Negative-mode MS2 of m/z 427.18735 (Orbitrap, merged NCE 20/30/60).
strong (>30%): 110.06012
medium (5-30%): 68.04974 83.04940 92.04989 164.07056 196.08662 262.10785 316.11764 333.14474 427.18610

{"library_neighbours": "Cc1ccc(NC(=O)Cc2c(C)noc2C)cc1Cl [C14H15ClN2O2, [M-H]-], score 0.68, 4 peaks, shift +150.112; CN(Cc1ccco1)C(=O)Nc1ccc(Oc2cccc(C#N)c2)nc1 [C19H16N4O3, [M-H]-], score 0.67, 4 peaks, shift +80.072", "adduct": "[M-H]-", "neutral_mass": "428.1961", "formula": "C24H24N6O2", "rdbe": "16", "smiles": "c1cc(C)c(C)cc1-c1cc2c3nnc(CCC(=O)NCc4ccc(C)o4)n3ccn2n1"}
